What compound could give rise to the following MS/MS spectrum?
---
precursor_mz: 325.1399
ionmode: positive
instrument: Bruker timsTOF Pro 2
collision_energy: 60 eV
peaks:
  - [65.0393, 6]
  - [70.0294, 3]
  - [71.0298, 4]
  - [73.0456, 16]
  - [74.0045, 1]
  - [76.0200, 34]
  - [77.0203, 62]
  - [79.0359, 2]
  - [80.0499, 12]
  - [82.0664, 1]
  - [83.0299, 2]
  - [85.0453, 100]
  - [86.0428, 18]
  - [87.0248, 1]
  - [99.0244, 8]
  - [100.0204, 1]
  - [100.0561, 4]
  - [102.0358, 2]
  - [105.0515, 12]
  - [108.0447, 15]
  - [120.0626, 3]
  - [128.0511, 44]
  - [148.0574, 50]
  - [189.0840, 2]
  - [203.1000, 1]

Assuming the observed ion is [M+H]+, M is 325.1399 - 1.0073 = 324.1326 Da.
49 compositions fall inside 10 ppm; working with C13H22F2N2O3S (+2.2 ppm; RDBE 3).
Observed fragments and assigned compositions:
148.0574 C6H8F2NO+, loss of C7H15NO2S
128.0511 C6H7FNO+, loss of C7H16FNO2S
108.0447 C6H6NO+, loss of C7H17F2NO2S
105.0515 C5H7F2+, loss of C8H16N2O3S
85.0453 C5H6F+, loss of C8H17FN2O3S
77.0203 C3H3F2+, loss of C10H20N2O3S
73.0456 C4H6F+, loss of C9H17FN2O3S
Bond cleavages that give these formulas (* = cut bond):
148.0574 *C(=O)N1CCC(F)(F)CC1
108.0447 *C(=O)N(C(*)C)C1CC1
105.0515 *CCC(F)(F)CC*
With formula C13H22F2N2O3S, the structure that explains the spectrum is FC1(F)CCN(C(=O)N(C(C)CS(C)(=O)=O)C2CC2)CC1.
